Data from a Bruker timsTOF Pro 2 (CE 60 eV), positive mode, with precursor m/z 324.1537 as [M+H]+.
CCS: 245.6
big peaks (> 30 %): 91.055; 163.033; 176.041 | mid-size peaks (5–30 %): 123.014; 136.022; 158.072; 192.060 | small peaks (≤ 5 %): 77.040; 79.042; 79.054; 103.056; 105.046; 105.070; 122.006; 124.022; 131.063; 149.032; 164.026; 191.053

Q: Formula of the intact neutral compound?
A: C19H21N3S
Q: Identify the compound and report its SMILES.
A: CCC(C)(NCc1cnc(-c2cccnc2)s1)c1ccccc1
